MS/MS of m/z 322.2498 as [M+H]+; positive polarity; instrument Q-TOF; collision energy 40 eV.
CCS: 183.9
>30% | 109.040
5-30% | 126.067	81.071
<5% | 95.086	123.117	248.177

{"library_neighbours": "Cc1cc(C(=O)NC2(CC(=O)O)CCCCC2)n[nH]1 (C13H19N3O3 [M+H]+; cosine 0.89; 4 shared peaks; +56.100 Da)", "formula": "C18H31N3O2", "groups": "amide, alcohol, pyrazole", "smiles": "Cc1cc(C(=O)NC(CCO)C2CCCCC2)nn1C(C)(C)C"}
